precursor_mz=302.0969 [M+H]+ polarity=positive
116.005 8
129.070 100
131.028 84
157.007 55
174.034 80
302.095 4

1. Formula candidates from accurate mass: C10H10F3N7O (-0.9 ppm), C15H15N3O2S (+3.7 ppm), C9H17F2N3O4S (-3.9 ppm), C17H13F2NO2 (-6.0 ppm); 46 CHNOPSFCl formulas within 10 ppm
2. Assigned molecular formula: C15H15N3O2S
3. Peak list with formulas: 157.007 C5H5N2O2S+; 131.028 C4H7N2OS+; 129.070 C10H9+; 116.005 C3H4N2OS+
4. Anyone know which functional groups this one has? methoxy, urea, benzene ring, pyrrolidine, thiazole
5. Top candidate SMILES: s1c(OC)cnc1NC(=O)N1C2CCC1c1ccccc12
6. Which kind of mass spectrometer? Bruker timsTOF Pro 2
7. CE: 20 eV
